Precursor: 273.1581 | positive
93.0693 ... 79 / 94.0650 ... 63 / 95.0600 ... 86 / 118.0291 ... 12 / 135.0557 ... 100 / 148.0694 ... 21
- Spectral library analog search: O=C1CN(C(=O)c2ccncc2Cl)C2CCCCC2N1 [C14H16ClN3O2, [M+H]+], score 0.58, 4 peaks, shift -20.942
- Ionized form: [M+Na]+
- Which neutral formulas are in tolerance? C14H22N2O2 (+3.0 ppm), C9H23ClN6 (+6.4 ppm), C7H19FN8O (+9.2 ppm); 7 CHNOPSFCl formulas within 10 ppm
- Identify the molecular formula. C14H22N2O2
- Determine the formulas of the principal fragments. 135.0557 C7H7N2O+; 95.0600 C5H7N2+; 93.0693 C7H9+
- SMILES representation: Cc1conc1CNC(=O)CC1CCCCC1C
- MS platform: Bruker timsTOF Pro 2
- CE: 40 eV
- Collision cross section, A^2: 171.2
